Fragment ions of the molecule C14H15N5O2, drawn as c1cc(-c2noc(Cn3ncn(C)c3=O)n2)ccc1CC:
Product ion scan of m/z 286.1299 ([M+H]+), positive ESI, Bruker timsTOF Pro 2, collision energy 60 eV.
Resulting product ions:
DOMINANT (>30%): [112.0512 [C4H6N3O+]]
INTERMEDIATE (5-30%): [158.0916 143.0604 [C9H7N2+] 105.0695 [C8H9+] 103.0537 [C8H7+] 77.0387 [C6H5+]]
MINOR (<5%): [141.0578 119.0597 [C7H7N2+] 117.0576 100.0498 [C3H6N3O+] 90.0468 [C7H6+] 79.0555 [C6H7+]]
Ion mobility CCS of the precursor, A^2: 166.1
